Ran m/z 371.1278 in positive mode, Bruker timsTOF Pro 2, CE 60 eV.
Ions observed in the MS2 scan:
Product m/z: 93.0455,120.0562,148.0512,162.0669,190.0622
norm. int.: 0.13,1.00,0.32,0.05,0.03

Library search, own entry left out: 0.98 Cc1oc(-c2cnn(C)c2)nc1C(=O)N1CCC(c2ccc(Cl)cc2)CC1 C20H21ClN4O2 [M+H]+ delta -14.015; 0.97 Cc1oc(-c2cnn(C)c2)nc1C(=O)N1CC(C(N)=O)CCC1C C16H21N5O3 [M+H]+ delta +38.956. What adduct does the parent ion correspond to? [M+H]+. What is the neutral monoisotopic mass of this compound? 370.1197. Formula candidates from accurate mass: C12H18F4N6OS (+1.7 ppm), C19H19ClN4O2 (+2.4 ppm), C19H21F3O2S (-2.5 ppm), C10H22ClF3N4O5 (-6.9 ppm); 120 CHNOPSFCl formulas within 10 ppm. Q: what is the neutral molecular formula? C19H19ClN4O2. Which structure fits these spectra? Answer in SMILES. Cc1oc(-c2cnn(C)c2)nc1C(=O)N1CC(C)(C)c2c(Cl)cccc21.
